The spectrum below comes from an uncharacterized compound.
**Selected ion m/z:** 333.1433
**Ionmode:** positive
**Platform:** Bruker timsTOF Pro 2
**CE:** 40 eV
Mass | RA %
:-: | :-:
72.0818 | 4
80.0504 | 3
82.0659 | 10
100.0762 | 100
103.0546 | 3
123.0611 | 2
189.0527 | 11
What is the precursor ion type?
[M+H]+
Q: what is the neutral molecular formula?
C15H19F3N2O3
Functional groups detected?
amide; secondary amine; benzene ring; morpholine; trifluoromethyl
Candidate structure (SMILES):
CC1OCCNC1C(=O)NCCc1ccccc1OC(F)(F)F
What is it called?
(2R,3S)-2-methyl-N-{2-[2-(trifluoromethoxy)phenyl]ethyl}morpholine-3-carboxamide
